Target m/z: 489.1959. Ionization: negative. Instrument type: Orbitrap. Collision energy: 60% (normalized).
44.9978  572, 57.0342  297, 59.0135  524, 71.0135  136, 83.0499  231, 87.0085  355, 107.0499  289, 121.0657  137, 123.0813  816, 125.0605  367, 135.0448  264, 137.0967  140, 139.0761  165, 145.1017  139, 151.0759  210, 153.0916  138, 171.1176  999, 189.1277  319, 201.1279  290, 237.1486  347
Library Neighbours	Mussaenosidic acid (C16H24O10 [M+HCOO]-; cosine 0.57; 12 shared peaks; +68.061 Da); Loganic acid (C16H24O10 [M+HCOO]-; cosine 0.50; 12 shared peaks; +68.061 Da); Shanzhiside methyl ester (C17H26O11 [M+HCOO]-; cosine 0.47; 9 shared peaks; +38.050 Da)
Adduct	[M+HCOO]-
Formula	C21H32O10
Rdbe	6
Class	Sesquiterpenoids
Smiles	CC(C=CC1(O)C2(C)COC1(C)CC(O)C2)=CC(=O)OC1OC(CO)C(O)C(O)C1O
